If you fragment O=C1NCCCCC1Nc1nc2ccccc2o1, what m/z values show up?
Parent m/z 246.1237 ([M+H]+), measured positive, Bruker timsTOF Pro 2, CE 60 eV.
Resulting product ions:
ABUNDANT: 84.0808 | LESS ABUNDANT: 65.0386, 80.0494, 82.0654, 90.0337, 93.0335, 133.0521, 134.0477, 135.0554, 173.0712 | LOW ABUNDANCE: 77.0387, 91.0417
